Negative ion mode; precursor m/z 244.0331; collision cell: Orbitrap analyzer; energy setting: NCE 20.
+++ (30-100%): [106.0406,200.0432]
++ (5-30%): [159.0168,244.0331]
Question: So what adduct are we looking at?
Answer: [M-H]-
Question: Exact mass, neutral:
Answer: 245.0412
Question: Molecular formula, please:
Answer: C9H6F3N3O2
Question: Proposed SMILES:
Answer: Cc1cc2nc(C(=O)O)cc(C(F)(F)F)n2n1
